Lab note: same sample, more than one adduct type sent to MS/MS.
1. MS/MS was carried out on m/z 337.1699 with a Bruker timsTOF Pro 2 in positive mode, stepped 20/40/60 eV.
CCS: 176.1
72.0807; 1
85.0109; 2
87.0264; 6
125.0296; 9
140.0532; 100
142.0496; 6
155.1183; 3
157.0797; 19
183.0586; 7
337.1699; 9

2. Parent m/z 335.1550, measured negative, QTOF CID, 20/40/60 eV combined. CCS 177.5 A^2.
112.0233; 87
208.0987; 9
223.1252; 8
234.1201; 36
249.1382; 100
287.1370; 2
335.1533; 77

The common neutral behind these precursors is 336.1626 from 337.1699 as [M+H]+; 336.1623 from 335.1550 as [M-H]-.
- What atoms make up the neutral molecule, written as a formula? C16H24N4O2S
- Which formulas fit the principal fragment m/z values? from the [M-H]- precursor, 112.0233 C5H6NS-
- Proposed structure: CCc1cnc(C(C)NC(=O)NCC2CC(=O)N(C3CC3)C2)s1
